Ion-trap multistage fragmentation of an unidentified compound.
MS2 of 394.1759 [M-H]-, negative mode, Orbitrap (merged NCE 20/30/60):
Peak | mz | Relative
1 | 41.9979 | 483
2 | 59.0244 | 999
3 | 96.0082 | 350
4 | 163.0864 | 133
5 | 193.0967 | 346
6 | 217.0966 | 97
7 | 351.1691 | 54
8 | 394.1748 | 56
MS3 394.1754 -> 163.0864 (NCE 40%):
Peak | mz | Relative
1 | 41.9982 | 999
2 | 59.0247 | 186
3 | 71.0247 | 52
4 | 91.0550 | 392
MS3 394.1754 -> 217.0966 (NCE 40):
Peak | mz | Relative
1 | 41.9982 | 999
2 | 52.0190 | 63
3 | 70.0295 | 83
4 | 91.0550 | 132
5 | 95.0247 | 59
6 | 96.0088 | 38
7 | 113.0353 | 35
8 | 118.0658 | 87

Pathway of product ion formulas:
C22H24N3O4- -(C10H11NO2)-> C12H13N2O2-
formula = C22H25N3O4
class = Organoheterocyclic compounds / Azolidines
smiles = O=C(CC1NC(=O)N(CCc2ccccc2)C1=O)NC(CO)Cc1ccccc1
